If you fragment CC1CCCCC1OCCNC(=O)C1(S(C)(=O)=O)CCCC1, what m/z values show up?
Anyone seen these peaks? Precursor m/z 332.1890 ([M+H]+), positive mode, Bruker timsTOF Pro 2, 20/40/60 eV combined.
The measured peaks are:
**Big peaks (over 30%)** 91.054 138.090 144.043 151.097 183.138
**Mid-size peaks (5 to 30%)** 124.051
Collision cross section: 189.6
